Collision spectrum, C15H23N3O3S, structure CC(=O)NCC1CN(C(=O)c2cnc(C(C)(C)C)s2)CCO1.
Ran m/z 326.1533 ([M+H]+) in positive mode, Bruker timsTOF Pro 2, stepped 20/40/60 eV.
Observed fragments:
83.9902 64 <C3H2NS+>
140.0533 64 <C7H10NS+>
141.1029 12 <C7H13N2O+>
143.0817 7 <C6H11N2O2+>
168.0485 94 <C8H10NOS+>
185.0929 12 <C8H13N2O3+>
284.1432 15 <C13H22N3O2S+>
326.1540 100 <C15H24N3O3S+>
